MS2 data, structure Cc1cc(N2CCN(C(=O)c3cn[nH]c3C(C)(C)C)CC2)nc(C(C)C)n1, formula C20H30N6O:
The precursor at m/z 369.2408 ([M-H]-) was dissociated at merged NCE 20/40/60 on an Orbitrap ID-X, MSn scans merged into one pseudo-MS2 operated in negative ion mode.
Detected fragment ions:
intense [>30%]:
123.0927 150.1035 369.2407
moderate [5-30%]:
40.0191 164.1191 219.1613
faint [<5%]:
41.0279 65.9981 81.0458 106.0412 107.0615 108.0324 123.0198 149.1083 151.0874 176.0823
